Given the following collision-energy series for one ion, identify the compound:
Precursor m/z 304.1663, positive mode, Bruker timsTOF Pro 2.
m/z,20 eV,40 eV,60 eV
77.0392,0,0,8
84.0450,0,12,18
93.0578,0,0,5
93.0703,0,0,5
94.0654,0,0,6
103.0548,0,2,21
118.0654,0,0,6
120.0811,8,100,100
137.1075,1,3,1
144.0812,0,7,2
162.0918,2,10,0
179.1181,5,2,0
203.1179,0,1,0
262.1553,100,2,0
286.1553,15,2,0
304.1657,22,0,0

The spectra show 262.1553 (C14H20N3O2+) as the strongest signal at low energy, with 120.0811 (C8H10N+) taking its place at high energy.
adduct: [M+H]+
fragments: 286.1553 C16H20N3O2+; 262.1553 C14H20N3O2+; 120.0811 C8H10N+; 103.0548 C8H7+; 84.0450 C4H6NO+
formula: C16H21N3O3
smiles: CC(=O)Nc1ccc(CCNC(=O)CC2CCC(=O)N2)cc1
